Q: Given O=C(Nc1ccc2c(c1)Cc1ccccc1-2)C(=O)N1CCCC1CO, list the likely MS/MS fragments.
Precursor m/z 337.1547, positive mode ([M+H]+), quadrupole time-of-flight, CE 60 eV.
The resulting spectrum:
# abundant [> 30 %]
180.0811 [C13H10N+], 84.0811 [C5H10N+], 153.0702 [C12H9+], 165.0704 [C13H9+]
# less abundant [5–30 %]
152.0625 [C12H8+], 67.0548 [C5H7+], 182.0958 [C13H12N+], 82.0656 [C5H8N+], 85.0650 [C5H9O+], 167.0745 [C12H9N+], 100.0759 [C5H10NO+], 128.0708 [C6H10NO2+]
